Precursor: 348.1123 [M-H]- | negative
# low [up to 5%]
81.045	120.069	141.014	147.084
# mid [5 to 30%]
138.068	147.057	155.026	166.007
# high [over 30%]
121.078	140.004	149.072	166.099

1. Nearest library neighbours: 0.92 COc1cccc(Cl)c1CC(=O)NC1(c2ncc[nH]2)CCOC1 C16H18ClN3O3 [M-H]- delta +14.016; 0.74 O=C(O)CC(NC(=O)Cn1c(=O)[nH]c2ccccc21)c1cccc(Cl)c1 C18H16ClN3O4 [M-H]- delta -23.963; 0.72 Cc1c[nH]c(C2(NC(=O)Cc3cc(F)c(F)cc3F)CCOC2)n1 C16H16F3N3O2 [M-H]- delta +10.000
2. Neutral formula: C17H20ClN3O3
3. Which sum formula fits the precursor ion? C17H19ClN3O3-
4. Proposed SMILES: COc1cccc(Cl)c1CC(=O)NC1(c2nc(C)c[nH]2)CCOC1
5. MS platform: Bruker timsTOF Pro 2
6. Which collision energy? 40 eV
7. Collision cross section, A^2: 188.8
